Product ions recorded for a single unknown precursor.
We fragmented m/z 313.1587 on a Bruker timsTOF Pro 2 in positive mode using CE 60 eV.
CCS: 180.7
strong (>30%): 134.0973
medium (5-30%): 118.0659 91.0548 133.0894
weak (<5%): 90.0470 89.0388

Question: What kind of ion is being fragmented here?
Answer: [M+H]+
Question: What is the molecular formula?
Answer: C15H24N2O3S
Question: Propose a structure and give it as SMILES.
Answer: CC(NCc1ccc(S(=O)(=O)N(C)C)cc1)C1CCCO1
